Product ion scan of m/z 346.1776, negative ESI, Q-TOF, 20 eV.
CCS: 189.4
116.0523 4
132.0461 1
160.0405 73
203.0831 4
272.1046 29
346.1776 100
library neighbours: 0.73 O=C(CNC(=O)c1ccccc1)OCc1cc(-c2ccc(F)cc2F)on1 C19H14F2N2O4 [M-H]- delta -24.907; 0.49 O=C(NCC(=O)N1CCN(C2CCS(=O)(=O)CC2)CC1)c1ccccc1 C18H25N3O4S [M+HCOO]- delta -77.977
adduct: [M-H]-
formula: C18H25N3O4
fragments: 272.1046 C14H14N3O3-, 203.0831 C11H11N2O2-, 160.0405 C9H6NO2-, 116.0523 C8H6N-
rdbe: 8
smiles: CC(C)COC(=O)N1CCN(C(=O)CNC(=O)c2ccccc2)CC1
